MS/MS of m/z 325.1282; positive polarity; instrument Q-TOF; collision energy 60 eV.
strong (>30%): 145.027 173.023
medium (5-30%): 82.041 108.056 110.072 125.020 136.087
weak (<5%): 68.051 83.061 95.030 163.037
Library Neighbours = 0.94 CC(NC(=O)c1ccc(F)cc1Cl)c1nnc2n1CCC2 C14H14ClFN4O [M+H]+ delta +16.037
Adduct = [M+H]+
Formula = C15H15F3N4O
Precursor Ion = C15H16F3N4O+
Smiles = CC(NC(=O)c1ccc(C(F)F)c(F)c1)c1nnc2n1CCC2
Name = 4-(difluoromethyl)-3-fluoro-N-(1-{5H,6H,7H-pyrrolo[2,1-c][1,2,4]triazol-3-yl}ethyl)benzamide
